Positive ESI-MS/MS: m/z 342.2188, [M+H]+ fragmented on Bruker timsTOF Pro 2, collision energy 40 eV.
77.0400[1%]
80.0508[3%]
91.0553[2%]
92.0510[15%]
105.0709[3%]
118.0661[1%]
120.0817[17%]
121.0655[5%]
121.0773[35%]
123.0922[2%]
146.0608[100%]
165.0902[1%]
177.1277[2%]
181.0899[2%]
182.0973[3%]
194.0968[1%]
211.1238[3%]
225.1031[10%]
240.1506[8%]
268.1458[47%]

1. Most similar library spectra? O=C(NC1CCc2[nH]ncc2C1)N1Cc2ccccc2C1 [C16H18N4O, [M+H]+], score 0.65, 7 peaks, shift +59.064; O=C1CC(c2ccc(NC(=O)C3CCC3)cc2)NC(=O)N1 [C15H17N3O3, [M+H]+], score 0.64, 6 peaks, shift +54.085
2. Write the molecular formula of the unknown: C20H27N3O2
3. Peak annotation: 268.1458 C16H18N3O+; 146.0608 C9H8NO+; 121.0773 C7H9N2+; 120.0817 C8H10N+; 92.0510 C6H6N+
4. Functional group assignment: urea, benzene ring, pyridine
5. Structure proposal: CN(Cc1ccncc1)C(=O)NCc1cccc(COC(C)(C)C)c1
